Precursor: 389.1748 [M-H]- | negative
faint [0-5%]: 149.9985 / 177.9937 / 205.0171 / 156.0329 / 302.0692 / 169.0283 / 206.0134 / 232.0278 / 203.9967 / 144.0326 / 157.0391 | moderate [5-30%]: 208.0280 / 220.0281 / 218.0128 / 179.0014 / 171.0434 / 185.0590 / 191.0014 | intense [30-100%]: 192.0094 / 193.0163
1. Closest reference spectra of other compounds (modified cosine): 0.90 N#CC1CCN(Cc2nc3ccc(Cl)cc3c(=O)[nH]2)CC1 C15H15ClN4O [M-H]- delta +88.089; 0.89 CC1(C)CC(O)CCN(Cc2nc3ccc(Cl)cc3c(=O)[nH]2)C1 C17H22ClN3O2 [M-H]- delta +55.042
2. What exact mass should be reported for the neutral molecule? 390.1823
3. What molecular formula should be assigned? C20H27ClN4O2
4. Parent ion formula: C20H26ClN4O2-
5. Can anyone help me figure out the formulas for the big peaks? 220.0281 C10H7ClN3O-, 218.0128 C10H5ClN3O-, 208.0280 C9H7ClN3O-, 205.0171 C10H6ClN2O-, 191.0014 C9H4ClN2O-, 179.0014 C8H4ClN2O-, 177.9937 C8H3ClN2O-, 149.9985 C7H3ClN2-
6. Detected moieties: amide, tertiary amine, benzene ring, piperidine, pyrimidine, aryl chloride
7. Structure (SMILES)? CC(C)C(C)NC(=O)C1CCN(Cc2nc3ccc(Cl)cc3c(=O)[nH]2)CC1
8. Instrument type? Bruker timsTOF Pro 2
9. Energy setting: 60 eV
10. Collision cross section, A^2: 191.0
